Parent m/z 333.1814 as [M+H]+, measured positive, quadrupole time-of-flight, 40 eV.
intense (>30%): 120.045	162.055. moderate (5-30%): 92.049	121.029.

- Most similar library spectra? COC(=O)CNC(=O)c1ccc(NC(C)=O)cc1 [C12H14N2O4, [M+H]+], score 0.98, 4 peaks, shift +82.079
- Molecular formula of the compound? C18H24N2O4
- Count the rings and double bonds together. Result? 8
- Can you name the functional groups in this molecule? ester; amide; benzene ring; piperidine
- Deduced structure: O=C(COC(=O)c1ccc(NC(C)=O)cc1)N1CCCCC1CC
